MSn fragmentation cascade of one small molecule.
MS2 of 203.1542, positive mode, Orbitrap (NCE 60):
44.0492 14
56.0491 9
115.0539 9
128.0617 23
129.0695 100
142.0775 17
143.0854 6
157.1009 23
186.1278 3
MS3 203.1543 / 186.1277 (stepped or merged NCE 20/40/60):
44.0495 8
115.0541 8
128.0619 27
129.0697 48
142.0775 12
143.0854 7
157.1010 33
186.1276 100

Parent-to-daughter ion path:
C13H19N2+, minus H3N gives C13H16N+
Question: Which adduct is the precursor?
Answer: [M+H]+
Question: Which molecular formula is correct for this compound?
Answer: C13H18N2
Question: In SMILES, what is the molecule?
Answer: NC1c2ccccc2CC12CCNCC2
